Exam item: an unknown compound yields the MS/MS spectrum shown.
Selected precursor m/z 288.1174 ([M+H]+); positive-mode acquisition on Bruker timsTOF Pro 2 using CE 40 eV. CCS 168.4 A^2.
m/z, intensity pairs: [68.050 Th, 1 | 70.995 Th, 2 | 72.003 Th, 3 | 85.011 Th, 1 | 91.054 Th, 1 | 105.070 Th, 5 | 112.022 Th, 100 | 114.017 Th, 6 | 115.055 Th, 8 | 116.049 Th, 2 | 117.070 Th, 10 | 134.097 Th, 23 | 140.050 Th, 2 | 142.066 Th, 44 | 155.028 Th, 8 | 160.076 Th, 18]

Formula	C15H17N3OS
Groups	urea, benzene ring, thiazole
Smiles	Cc1csc(CNC(=O)N2CCc3ccccc3C2)n1
